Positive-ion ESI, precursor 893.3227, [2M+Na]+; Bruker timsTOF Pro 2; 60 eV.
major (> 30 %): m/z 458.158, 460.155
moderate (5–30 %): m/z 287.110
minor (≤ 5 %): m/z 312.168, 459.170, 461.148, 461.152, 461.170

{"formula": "C20H26ClN5O4", "precursor_ion": "C40H52Cl2N10NaO8+"}
